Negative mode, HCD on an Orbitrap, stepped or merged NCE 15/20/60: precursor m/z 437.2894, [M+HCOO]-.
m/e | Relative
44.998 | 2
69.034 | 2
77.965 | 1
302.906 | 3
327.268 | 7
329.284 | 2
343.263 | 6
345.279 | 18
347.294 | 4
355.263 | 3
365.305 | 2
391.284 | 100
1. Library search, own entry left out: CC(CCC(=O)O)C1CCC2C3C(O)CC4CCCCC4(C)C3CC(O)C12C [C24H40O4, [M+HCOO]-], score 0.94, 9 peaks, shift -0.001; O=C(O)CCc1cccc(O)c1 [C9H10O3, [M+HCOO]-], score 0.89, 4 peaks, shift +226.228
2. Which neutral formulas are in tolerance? C17H37FN6O3 (+0.2 ppm), C19H41ClN4O2 (-1.5 ppm), C20H36N6O2 (+3.1 ppm), C24H40O4 (-3.7 ppm); 9 CHNOPSFCl formulas within 5 ppm
3. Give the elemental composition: C24H40O4
4. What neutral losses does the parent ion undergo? CH2O2 (formic acid from the adduct) to 391.284
5. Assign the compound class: Steroids and steroid derivatives / Bile acids, alcohols and derivatives
6. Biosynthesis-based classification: Terpenoids; Steroids; Cholane steroids
7. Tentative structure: CC(CCC(=O)O)C1CCC2C3CCC4CC(O)CCC4(C)C3CC(O)C12C
8. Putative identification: Deoxycholic acid
9. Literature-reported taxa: Homo sapiens
